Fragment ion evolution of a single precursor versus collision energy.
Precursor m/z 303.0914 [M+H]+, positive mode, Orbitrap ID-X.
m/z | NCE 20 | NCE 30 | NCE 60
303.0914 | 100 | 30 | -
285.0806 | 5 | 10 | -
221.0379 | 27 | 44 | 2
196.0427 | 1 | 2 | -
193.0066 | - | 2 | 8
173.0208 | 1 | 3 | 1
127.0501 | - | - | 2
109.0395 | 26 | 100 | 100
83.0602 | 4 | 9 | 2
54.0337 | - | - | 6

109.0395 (C5H5N2O+) becomes the base peak at high energy, while 303.0914 (C14H15N4O2S+) holds that role at low energy.
Fragments: 285.0806 C14H13N4OS+, 221.0379 C10H9N2O2S+, 109.0395 C5H5N2O+
Formula: C14H14N4O2S
Smiles: CCOc1ccc2nc(NC(=O)c3ccnn3C)sc2c1
